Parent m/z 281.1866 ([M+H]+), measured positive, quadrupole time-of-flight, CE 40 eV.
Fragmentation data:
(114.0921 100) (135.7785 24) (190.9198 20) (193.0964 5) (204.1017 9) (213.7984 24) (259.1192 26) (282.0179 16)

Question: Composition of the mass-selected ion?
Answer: C15H25N2O3+
Question: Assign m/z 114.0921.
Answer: C6H12NO+
Question: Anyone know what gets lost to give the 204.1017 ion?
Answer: C3H11NO
Question: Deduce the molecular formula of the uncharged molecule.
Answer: C15H24N2O3
Question: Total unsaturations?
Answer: 5
Question: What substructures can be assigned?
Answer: amide; methoxy; pyrrolidine
Question: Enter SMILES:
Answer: COCC1(C(N)=O)CCCN1C(=O)CC1=CCCCC1
